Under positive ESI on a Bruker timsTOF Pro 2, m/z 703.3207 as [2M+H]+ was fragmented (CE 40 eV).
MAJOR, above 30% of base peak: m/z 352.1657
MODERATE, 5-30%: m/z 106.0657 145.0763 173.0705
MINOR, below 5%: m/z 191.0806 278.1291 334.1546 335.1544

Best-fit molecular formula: C20H21N3O3. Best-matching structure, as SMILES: c1(NC(=O)Cc2nn(C)c3ccccc23)ccc(CC(C)C(=O)O)cc1.
